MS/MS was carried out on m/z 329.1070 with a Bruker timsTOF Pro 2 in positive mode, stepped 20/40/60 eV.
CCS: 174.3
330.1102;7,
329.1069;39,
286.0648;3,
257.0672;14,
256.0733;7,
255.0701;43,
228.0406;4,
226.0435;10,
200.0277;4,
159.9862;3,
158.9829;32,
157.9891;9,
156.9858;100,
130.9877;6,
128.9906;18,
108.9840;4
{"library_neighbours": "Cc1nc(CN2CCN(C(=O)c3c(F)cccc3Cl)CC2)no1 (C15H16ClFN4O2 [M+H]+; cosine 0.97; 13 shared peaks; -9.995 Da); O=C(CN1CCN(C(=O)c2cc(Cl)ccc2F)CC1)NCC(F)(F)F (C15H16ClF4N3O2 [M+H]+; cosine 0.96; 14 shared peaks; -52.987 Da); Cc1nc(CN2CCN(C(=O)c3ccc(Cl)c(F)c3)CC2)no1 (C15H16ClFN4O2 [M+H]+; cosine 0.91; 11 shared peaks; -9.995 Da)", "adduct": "[M+H]+", "candidate_formulas": "C15H18ClFN2O3 (+2.2 ppm), C15H21ClN2O2S (-4.6 ppm), C11H22FN2O4PS (-7.5 ppm), C10H16ClF3N6O (-8.8 ppm); 69 CHNOPSFCl formulas within 10 ppm", "formula": "C15H18ClFN2O3", "smiles": "COC(=O)CCN1CCN(C(=O)c2c(F)cccc2Cl)CC1"}
